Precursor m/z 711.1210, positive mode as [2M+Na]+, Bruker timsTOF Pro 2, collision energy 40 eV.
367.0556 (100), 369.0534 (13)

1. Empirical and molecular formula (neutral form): C14H17FN2O3S2
2. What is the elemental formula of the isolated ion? C28H34F2N4NaO6S4+
3. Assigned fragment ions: 367.0556 C14H17FN2NaO3S2+
